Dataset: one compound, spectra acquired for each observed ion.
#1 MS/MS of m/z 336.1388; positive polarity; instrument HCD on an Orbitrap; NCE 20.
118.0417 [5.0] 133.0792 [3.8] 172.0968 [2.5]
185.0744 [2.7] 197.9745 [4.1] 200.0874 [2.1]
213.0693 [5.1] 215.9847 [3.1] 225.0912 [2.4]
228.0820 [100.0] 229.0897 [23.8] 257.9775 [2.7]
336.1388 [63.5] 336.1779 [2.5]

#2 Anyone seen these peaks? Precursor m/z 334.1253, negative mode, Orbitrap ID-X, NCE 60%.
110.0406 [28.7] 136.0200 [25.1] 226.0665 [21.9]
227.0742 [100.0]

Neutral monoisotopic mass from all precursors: 335.1315 from 336.1388 as [M+H]+; 335.1326 from 334.1253 as [M-H]-.
Formula: C21H18FNO2
Fragments: from the [M+H]+ precursor, 229.0897 C14H12FNO+; 228.0820 C14H11FNO+; 118.0417 C8H6O+
Name: N-(4-fluorophenyl)-4-[(3-methylphenoxy)methyl]benzamide
Smiles: Cc1cccc(OCc2ccc(C(=O)Nc3ccc(F)cc3)cc2)c1
